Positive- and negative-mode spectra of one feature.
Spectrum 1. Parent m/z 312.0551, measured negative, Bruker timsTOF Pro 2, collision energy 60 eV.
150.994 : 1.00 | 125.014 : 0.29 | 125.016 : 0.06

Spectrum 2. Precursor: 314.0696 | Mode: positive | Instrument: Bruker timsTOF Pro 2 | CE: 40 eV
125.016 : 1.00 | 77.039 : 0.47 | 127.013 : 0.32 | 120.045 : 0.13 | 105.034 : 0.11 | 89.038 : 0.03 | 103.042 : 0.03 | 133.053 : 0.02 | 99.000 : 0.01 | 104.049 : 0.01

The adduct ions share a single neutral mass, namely 313.0624 from 312.0551 as [M-H]-; 313.0623 from 314.0696 as [M+H]+.
From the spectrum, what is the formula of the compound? C16H12ClN3O2. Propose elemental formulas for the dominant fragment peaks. from the [M-H]- precursor, 150.994 C8H4ClO-; 125.016 C7H6Cl-; 125.014 C8HN2-. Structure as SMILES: O=C(Cc1ccc(Cl)cc1)Nc1nonc1-c1ccccc1.
